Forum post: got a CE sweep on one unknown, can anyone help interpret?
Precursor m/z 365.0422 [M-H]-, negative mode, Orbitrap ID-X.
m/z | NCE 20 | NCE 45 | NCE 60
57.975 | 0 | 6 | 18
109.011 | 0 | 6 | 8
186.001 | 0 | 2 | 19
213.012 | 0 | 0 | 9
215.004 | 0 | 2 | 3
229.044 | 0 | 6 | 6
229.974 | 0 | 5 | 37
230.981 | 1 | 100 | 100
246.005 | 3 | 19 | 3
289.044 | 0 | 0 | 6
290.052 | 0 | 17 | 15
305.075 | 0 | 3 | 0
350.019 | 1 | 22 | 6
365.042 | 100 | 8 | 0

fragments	350.019 C18H10N2O2S2-
formula	C19H14N2O2S2
smiles	COc1ccc(-c2csc3[nH]c(=S)n(-c4ccccc4)c(=O)c23)cc1
